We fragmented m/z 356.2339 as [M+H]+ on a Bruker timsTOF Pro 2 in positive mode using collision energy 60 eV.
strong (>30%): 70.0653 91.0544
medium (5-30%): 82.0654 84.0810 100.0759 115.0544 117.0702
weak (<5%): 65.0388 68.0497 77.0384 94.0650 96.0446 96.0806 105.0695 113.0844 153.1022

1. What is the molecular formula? C21H29N3O2
2. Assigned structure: CN(C)Cc1cc(OC2CCN(CC(O)Cc3ccccc3)C2)ccn1
